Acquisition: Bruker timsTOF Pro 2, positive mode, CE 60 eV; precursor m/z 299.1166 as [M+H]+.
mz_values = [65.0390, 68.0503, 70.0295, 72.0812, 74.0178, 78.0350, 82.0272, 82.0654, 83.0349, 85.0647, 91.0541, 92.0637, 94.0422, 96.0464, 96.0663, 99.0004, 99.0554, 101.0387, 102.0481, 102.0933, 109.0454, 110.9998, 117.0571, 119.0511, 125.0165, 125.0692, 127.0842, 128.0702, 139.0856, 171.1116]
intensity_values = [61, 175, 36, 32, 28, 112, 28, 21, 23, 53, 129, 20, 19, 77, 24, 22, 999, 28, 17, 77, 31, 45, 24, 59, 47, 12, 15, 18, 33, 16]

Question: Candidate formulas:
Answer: C14H19ClN2O3 (+3.0 ppm), C8H20ClN6O2P (+6.5 ppm), C9H17ClF2N6O (-9.1 ppm), C18H19O2P (-9.9 ppm); 39 CHNOPSFCl formulas within 10 ppm
Question: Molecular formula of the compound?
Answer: C14H19ClN2O3
Question: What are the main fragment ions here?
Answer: 99.0554 C4H7N2O+; 91.0541 C7H7+; 68.0503 C4H6N+
Question: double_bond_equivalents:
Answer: 6
Question: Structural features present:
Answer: methoxy; urea; benzene ring; aryl chloride
Question: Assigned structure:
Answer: COCC1CN(C(=O)NCCOc2cccc(Cl)c2)C1
